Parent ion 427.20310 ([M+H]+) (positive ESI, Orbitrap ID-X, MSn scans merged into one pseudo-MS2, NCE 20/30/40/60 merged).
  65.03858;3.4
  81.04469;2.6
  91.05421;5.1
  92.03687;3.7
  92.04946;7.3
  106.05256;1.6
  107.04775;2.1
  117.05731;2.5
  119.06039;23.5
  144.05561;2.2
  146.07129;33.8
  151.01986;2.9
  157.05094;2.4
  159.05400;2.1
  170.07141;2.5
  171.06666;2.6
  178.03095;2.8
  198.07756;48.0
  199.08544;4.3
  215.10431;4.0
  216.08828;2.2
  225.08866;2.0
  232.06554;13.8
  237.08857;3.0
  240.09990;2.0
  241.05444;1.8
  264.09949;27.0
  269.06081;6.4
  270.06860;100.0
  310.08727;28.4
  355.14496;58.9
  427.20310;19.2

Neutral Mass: 426.1950
Formula: C20H26N8OS
Fragments: 355.14496 C16H19N8S+; 310.08727 C14H12N7S+; 232.06554 C10H10N5S+; 215.10431 C10H11N6+; 198.07756 C10H8N5+
Class: Organoheterocyclic compounds / Imidazopyrazines
Smiles: CCN(Cc1cc(Nc2nc(C)cn3c(-c4cn[nH]c4)cnc23)sn1)C(C)(C)CO
